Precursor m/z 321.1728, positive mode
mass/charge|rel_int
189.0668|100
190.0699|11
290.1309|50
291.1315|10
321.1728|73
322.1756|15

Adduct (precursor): [M+H]+. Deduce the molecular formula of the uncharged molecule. C16H21FN4O2. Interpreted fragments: 290.1309 C15H17FN3O2+, 189.0668 C10H9N2O2+. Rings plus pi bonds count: 8. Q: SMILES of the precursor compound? N1(c2ccc(C(=O)N3CC(F)CC3CNC)cc2)CCNC1=O. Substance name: 1-{4-[(2S,4S)-4-fluoro-2-[(methylamino)methyl]pyrrolidine-1-carbonyl]phenyl}imidazolidin-2-one. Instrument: Bruker timsTOF Pro 2. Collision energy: 20 eV. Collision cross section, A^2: 181.9.
